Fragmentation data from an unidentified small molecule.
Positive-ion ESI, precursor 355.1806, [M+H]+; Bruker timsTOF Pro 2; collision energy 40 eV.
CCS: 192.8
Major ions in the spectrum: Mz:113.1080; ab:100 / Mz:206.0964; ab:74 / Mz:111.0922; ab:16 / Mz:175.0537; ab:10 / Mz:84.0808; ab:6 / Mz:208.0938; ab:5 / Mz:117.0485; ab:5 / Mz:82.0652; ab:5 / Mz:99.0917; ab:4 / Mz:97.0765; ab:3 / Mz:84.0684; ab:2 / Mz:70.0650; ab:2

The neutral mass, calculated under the [M+H]+ assumption, is 355.1806 - 1.0073 = 354.1733 Da.
50 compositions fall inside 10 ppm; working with C16H26N4O3S (+2.2 ppm; RDBE 6).
Sub-formulas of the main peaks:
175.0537 C6H11N2O2S+, loss of C10H16N2O
117.0485 C4H9N2S+, loss of C12H18N2O3
113.1080 C6H13N2+, loss of C10H14N2O3S
111.0922 C6H11N2+, loss of C10H16N2O3S
99.0917 C5H11N2+, loss of C11H16N2O3S
97.0765 C5H9N2+, loss of C11H18N2O3S
84.0808 C5H10N+, loss of C11H17N3O3S
82.0652 C5H8N+, loss of C11H19N3O3S
Observed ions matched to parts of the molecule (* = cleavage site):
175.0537 *C(C)N1CCN(S(*)(=O)=O)CC1
113.1080 *C(C)N1CCN(*)CC1
111.0922 *C(C)N1CCN(*)CC1
Confirmed: CCc1ccc(NC(=O)C(C)N2CCN(S(=O)(=O)NC)CC2)cc1 (C16H26N4O3S).
